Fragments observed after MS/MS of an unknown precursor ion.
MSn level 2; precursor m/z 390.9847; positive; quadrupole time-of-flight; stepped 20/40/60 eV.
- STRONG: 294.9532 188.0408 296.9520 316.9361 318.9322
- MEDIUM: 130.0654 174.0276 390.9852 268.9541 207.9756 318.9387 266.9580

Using [M+Na]+, the arithmetic 390.9847 - 22.9892 gives 367.9955 Da for M.
Allowing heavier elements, C13H13BrN4O2S fits at +3.3 ppm (RDBE 9).
Fragments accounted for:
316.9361 C11H7BrN2NaOS+, loss of C2H6N2O
294.9532 C11H8BrN2OS+, loss of C2H5N2NaO
266.9580 C10H8BrN2S+, loss of C3H5N2NaO2
Substructure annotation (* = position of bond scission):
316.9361 *C(=O)CSc1nccn1-c1ccc(Br)cc1
294.9532 *C(=O)CSc1nccn1-c1ccc(Br)cc1
266.9580 *CSc1nccn1-c1ccc(Br)cc1
The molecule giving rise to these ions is CNC(=O)NC(=O)CSc1nccn1-c1ccc(Br)cc1 (C13H13BrN4O2S).
